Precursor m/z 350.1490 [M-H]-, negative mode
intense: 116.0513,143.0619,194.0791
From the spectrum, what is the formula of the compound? C18H20F3N3O
In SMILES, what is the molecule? O=C(NCc1ccc(-c2c[nH]cn2)cc1)C1CCC(C(F)(F)F)CC1
Instrument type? Bruker timsTOF Pro 2
Energy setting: 60 eV
Collision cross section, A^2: 207.2
